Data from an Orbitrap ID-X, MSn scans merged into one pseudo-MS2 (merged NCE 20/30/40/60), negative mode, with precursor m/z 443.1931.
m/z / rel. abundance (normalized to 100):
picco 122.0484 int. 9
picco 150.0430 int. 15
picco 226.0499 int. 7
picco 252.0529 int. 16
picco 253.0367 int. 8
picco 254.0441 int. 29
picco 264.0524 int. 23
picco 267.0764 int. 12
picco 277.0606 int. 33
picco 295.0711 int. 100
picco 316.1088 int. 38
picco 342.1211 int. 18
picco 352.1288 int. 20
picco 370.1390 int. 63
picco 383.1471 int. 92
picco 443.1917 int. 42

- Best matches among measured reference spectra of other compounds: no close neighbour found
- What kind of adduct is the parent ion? [M-H]-
- Candidate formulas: C19H32ClF3N2O4 (+0.2 ppm), C22H28N4O6 (-1.1 ppm), C13H30FN8O6P (-1.4 ppm), C23H24N8O2 (-4.2 ppm), C18H24N10O4 (+4.9 ppm); 79 CHNOPSFCl formulas within 5 ppm
- Based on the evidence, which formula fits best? C22H28N4O6
- What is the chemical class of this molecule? Anthraquinones
- SMILES: O=C1c2c(O)ccc(O)c2C(=O)c2c(NCCNCCO)ccc(NCCNCCO)c21
- What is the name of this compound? mitoxantrone
